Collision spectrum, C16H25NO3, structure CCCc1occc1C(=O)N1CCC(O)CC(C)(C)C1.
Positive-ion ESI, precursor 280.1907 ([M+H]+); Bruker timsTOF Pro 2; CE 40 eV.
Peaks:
79.0548 [6], 81.0706 [9], 91.0549 [12], 95.0498 [4], 109.0292 [13]
109.0655 [8], 119.0496 [6], 137.0607 [100]
